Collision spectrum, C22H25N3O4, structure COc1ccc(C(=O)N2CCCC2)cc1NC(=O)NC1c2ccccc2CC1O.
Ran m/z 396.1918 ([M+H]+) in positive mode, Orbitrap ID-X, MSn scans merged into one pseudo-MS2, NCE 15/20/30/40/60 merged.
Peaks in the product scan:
{"mass_to_charge": [55.054,98.060,133.065,176.034,193.061,221.129,247.108,264.134], "relInt": [23,28,46,61,25,49,72,100], "annotation": ["C4H7+","C5H8NO+","C9H9O+","C9H6NO3+","C9H9N2O3+","C12H17N2O2+","C13H15N2O3+","C13H18N3O3+"]}
